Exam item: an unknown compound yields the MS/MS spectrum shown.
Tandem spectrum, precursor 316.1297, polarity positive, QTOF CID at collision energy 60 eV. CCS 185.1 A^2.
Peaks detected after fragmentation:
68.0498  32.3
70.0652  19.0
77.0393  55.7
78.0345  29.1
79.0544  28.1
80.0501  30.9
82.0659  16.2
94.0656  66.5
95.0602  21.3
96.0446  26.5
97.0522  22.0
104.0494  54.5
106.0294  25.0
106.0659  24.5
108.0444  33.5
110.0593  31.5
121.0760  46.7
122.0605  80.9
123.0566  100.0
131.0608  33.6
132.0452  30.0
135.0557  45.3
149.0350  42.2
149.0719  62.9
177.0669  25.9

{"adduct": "[M+H]+", "neutral_mass": "315.1219", "precursor_ion": "C16H18N3O4+", "fragments": "123.0566 C6H7N2O+; 122.0605 C7H8NO+; 94.0656 C6H8N+", "formula": "C16H17N3O4", "rdbe": "10", "groups": "amide, lactam, benzene ring", "smiles": "Cc1noc(C)c1CC(=O)Nc1ccc2c(c1)NC(=O)C(C)O2", "name": "2-(3,5-dimethyl-1,2-oxazol-4-yl)-N-(2-methyl-3-oxo-3,4-dihydro-2H-1,4-benzoxazin-6-yl)acetamide"}
